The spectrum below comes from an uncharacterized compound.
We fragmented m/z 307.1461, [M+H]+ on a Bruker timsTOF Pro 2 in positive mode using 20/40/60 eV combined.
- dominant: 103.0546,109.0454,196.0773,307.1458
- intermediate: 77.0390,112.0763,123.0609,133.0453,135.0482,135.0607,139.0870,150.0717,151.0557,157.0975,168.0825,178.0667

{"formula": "C16H19FN2O3", "groups": "amide; lactam; benzene ring; aryl fluoride", "name": "rac-(2R,4R)-N-[3-(2-fluorophenyl)oxetan-3-yl]-4-methyl-6-oxopiperidine-2-carboxamide", "smiles": "CC1CC(=O)NC(C(=O)NC2(c3ccccc3F)COC2)C1"}
